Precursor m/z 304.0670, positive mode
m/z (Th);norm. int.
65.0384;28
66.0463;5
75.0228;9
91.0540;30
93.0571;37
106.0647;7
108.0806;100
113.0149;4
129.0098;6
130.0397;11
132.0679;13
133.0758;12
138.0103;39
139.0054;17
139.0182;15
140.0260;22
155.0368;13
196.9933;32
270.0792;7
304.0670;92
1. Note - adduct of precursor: [M+H]+
2. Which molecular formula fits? C15H14ClN3S
3. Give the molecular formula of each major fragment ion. 196.9933 C8H6ClN2S+; 155.0368 C7H8ClN2+; 140.0260 C7H7ClN+; 139.0182 C7H6ClN+; 138.0103 C7H5ClN+; 108.0806 C7H10N+; 93.0571 C6H7N+; 91.0540 C7H7+
4. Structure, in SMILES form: Cc1ccc(NC(=S)NN=Cc2ccccc2Cl)cc1
5. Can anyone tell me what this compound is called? 2-chlorobenzaldehyde N-(4-methylphenyl)thiosemicarbazone
6. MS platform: Orbitrap ID-X, MSn scans merged into one pseudo-MS2
7. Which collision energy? NCE 15/20/40/60 merged
